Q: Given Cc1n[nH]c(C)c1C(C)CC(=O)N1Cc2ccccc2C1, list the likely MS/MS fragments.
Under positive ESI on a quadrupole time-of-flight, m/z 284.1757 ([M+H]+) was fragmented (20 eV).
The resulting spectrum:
123.092 100 C7H11N2+
284.177 44 C17H22N3O+
120.081 22 C8H10N+
165.103 12 C9H13N2O+
162.092 3 C10H12NO+
146.061 3 C9H8NO+
